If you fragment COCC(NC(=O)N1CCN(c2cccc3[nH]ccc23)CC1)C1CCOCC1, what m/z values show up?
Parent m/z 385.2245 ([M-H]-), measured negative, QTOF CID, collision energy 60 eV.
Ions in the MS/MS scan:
STRONG (> 30 %): m/z 130.053, 143.061, 200.120
MEDIUM (5–30 %): m/z 116.051, 155.061
WEAK (≤ 5 %): m/z 131.061, 171.080
CCS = 207.6
